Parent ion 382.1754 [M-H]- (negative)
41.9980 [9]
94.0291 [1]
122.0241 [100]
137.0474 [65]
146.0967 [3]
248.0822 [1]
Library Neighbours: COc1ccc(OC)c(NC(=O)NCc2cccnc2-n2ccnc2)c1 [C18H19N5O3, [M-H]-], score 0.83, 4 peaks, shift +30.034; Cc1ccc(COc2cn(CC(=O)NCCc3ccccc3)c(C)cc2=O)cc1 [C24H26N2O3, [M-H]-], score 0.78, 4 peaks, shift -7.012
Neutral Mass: 383.1845
Formula: C21H25N3O4
Precursor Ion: C21H24N3O4-
Smiles: COc1ccc(NC(=O)NCC2CC(=O)N(c3ccc(C)cc3)C2)cc1OC
Instrument: Orbitrap ID-X
Collision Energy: 60% (normalized)
